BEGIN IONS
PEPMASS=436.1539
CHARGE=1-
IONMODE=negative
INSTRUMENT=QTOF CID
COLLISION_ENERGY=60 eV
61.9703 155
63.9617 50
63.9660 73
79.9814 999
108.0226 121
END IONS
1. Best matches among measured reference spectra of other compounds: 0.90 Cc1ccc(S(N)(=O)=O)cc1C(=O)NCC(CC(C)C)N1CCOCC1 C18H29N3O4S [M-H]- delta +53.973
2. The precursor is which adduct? [M-H]-
3. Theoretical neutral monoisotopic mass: 437.1621
4. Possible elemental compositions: C21H28FN3O2S2 (+1.1 ppm), C20H27N3O6S (-2.0 ppm), C15H26Cl2FN9O (-2.2 ppm), C14H25F2N9OS2 (+4.6 ppm), C15H29Cl2N9S (-7.3 ppm); 188 CHNOPSFCl formulas within 10 ppm
5. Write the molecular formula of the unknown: C20H27N3O6S
6. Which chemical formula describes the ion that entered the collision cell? C20H26N3O6S-
7. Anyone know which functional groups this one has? amide, methoxy, tertiary amine, sulfonamide, benzene ring, piperazine, furan
8. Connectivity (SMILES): COc1cccc(OCCN2CCN(C(=O)c3c(C)oc(C)c3S(N)(=O)=O)CC2)c1
9. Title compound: 4-{4-[2-(3-methoxyphenoxy)ethyl]piperazine-1-carbonyl}-2,5-dimethylfuran-3-sulfonamide
